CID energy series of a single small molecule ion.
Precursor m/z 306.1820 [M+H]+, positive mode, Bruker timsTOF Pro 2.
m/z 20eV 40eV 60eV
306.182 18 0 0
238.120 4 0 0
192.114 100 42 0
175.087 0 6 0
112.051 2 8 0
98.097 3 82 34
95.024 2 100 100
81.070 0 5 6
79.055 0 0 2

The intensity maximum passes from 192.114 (C10H14N3O+) at low energy to 95.024 (C4H3N2O+) at high energy.
{"fragments": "192.114 C10H14N3O+, 98.097 C6H12N+, 95.024 C4H3N2O+", "formula": "C16H23N3O3", "smiles": "O=C(NC1(C(=O)O)CCCCC1)c1ccnn1CC1CCC1"}
